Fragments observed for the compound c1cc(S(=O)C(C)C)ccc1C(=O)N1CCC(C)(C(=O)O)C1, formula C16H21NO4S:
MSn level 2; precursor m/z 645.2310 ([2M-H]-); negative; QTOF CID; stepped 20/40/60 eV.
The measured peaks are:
- 322.112 (100) C16H20NO4S-
- 280.065 (76) C13H14NO4S-
- 236.075 (21) C12H14NO2S-
- 180.012 (6) C8H6NO2S-
